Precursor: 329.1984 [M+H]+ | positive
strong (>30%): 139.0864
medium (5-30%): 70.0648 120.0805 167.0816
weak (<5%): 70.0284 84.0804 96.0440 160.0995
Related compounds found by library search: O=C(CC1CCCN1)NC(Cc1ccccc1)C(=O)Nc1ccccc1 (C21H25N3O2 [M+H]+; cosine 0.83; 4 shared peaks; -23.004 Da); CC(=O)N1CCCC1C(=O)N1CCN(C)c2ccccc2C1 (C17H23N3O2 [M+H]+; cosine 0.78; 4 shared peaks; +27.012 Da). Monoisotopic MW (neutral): 328.1899. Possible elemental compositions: C11H24N10S (+1.6 ppm), C10H26ClFN8O (+2.8 ppm), C9H26FN8O2P (+3.3 ppm), C18H24N4O2 (+3.6 ppm), C14H29FO7 (+4.2 ppm); 13 CHNOPSFCl formulas within 5 ppm. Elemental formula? C18H24N4O2. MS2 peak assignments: 167.0816 C8H11N2O2+; 139.0864 C7H11N2O+; 70.0648 C4H8N+. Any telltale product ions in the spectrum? 70.0648 = pyrrolinium (proline/pyrrolidine immonium). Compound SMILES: O=C1C2CCCN2C(=O)N1CCN1CCN(c2ccccc2)CC1. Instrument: Orbitrap ID-X. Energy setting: NCE 60.
